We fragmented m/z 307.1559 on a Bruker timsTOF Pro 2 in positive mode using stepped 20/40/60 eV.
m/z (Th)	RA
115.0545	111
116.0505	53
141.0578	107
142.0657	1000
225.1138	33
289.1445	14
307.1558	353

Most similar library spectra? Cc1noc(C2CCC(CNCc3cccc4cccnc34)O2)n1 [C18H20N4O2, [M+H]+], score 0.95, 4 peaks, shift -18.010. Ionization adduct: [M+H]+. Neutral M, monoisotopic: 306.1481. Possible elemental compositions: C18H18N4O (+1.8 ppm), C16H23N2O2P (-3.6 ppm), C10H22N6O3S (+4.0 ppm), C10H22F4N4S (-4.9 ppm), C15H28ClO2P (-9.5 ppm); 28 CHNOPSFCl formulas within 10 ppm. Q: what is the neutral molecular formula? C18H18N4O. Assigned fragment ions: 225.1138 C13H13N4+, 142.0657 C10H8N+, 141.0578 C10H7N+. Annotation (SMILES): O=C(Nc1ccn(Cc2cccc3cccnc23)n1)C1CCC1.
